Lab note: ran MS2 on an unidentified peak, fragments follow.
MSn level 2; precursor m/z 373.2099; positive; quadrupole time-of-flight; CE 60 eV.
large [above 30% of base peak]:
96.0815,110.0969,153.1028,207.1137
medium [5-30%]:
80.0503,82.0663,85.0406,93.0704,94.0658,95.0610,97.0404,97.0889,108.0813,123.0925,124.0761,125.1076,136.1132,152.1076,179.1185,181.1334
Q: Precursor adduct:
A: [M+H]+
Q: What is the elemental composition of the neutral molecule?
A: C17H24N8O2
Q: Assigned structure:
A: O=C(CCn1ccnn1)N1CC2CCCN(C(=O)CCn3ccnn3)C2C1
